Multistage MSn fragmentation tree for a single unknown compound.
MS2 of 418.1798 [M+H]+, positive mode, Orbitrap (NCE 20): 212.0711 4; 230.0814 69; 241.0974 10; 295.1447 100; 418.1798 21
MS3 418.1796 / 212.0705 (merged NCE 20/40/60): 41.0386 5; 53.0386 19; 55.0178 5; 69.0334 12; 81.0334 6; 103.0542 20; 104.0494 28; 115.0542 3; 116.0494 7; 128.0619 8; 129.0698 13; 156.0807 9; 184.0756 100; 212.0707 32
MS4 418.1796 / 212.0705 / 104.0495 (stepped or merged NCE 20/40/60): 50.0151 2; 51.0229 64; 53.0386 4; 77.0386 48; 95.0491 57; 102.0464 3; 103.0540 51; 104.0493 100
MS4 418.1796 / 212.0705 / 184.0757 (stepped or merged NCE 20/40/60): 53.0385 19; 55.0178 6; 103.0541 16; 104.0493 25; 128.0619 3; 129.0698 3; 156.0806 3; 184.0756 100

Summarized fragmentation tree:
C21H28N3O4S+, minus C8H18N2O2S gives C13H10NO2+, minus CO gives C12H10NO+
FORMULA: C21H27N3O4S
SMILES: CCS(=O)(=O)N(C)C1CCN(C(=O)c2nc(-c3ccccc3)oc2C2CC2)CC1
